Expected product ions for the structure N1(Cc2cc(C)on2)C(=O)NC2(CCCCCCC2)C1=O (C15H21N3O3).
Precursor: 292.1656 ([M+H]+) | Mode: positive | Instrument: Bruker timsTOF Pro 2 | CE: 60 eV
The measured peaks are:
ProductMz	67.0544	79.0545	81.0699	91.0544	96.0448	109.1016	126.1282	138.1279
I(rel)	1.00	0.35	0.50	0.24	0.32	0.46	0.58	0.41
label	C5H7+	C6H7+	C6H9+	C7H7+	C5H6NO+	C8H13+	C8H16N+	C9H16N+
Collision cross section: 169.4
